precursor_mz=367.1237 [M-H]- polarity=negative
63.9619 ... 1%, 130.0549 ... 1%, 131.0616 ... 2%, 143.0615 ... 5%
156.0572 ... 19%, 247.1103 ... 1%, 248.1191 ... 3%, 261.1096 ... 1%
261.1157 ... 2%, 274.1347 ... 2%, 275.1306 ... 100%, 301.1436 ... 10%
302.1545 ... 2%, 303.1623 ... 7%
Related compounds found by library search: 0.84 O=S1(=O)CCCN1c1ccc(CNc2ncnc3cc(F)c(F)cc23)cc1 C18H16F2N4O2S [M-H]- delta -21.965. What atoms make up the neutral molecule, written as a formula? C19H20N4O2S. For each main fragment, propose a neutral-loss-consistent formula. 303.1623 C19H19N4-; 301.1436 C19H17N4-; 275.1306 C17H15N4-; 156.0572 C9H6N3-; 143.0615 C9H7N2-. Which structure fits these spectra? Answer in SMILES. Cc1ccc2ncnc(NCc3ccc(N4CCCS4(=O)=O)cc3)c2c1. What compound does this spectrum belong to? 2-(4-{[(6-methylquinazolin-4-yl)amino]methyl}phenyl)-1lambda6,2-thiazolidine-1,1-dione. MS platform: Bruker timsTOF Pro 2. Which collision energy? 40 eV. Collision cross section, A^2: 198.8.
